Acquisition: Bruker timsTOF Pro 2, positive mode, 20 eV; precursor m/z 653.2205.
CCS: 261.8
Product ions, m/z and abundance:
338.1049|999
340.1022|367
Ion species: [2M+Na]+
Formula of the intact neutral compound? C14H19ClFN3O2
